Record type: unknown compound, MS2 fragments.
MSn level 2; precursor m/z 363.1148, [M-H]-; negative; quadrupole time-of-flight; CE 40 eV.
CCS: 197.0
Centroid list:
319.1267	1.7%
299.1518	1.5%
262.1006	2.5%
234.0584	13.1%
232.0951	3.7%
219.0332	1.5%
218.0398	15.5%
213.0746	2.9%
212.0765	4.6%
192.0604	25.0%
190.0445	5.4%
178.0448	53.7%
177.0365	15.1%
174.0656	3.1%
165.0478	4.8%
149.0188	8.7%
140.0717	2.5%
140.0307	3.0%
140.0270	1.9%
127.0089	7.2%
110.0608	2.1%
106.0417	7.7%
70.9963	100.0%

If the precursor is [M-H]-, then M = 363.1148 + 1.0073 = 364.1221 Da.
Entry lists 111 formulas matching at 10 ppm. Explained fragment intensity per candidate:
C14H25N2O5PS -0.3 ppm, 99%
C12H19F2N6O3P -1.0 ppm, 99%
C16H20N4O4S +4.3 ppm, 100%
Result: C16H20N4O4S (+4.3 ppm, RDBE 9). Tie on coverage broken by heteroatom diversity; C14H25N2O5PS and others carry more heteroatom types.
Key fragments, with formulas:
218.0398 C10H8N3OS-, loss of C6H11NO3
190.0445 C9H8N3S-, loss of C7H11NO4
178.0448 C8H8N3S-, loss of C8H11NO4
149.0188 C7H5N2S-, loss of C9H14N2O4
All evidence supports C16H20N4O4S with the connectivity Cc1nc(-c2cnn(C)c2)sc1C(=O)N(CC(=O)O)C1CCOCC1.
